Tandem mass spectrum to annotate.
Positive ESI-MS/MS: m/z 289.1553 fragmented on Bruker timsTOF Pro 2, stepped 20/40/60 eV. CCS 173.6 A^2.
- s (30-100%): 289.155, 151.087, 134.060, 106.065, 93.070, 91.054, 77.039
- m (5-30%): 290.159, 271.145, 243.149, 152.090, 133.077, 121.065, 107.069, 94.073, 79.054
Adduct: [M+H]+
Neutral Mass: 288.1474
Precursor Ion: C16H21N2O3+
Formula: C16H20N2O3
Smiles: Cc1cnc(C(=O)NC2CC3CC(C(=O)O)CC32)cc1C
